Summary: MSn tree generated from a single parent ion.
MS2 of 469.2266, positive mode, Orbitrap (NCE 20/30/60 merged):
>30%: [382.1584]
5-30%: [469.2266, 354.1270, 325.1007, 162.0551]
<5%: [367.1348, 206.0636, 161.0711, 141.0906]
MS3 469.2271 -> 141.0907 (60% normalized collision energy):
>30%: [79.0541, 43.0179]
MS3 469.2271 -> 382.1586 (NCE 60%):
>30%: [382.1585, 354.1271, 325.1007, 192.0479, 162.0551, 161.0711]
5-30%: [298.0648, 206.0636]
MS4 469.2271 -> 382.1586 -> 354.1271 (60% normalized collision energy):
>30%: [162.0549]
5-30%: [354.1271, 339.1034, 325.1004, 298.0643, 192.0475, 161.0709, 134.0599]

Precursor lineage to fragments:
C25H33N4O3S+ -(C4H9NO)-> C21H24N3O2S+ -(C2H4)-> C19H20N3O2S+
Which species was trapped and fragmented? [M+H]+
Determine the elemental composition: C25H32N4O3S
What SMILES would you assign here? COc1ccc(-n2c(NCCCN3CCOCC3)nc3sc4c(c3c2=O)CCCCC4)cc1
